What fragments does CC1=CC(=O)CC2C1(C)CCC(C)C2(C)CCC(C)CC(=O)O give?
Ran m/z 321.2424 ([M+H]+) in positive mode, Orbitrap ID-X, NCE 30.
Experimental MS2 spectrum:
mass	intensity
303.232	100
135.081	92
285.222	42
243.175	33
257.227	20
177.128	16
109.101	15
205.159	14
175.148	13
95.086	13
165.128	13
121.101	12
201.164	12
161.133	11
81.070	11
147.117	11
